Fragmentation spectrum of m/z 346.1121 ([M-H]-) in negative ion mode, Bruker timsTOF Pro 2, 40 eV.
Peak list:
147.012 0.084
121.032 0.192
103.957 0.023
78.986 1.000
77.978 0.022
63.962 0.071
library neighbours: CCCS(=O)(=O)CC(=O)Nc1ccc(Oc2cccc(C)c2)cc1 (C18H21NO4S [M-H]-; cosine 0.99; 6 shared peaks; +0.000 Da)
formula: C18H21NO4S
precursor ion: C18H20NO4S-
fragments: 147.012 C5H7O3S-; 121.032 C4H9O2S-; 78.986 CH3O2S-
smiles: CCCS(=O)(=O)CC(=O)Nc1ccc(Oc2ccc(C)cc2)cc1
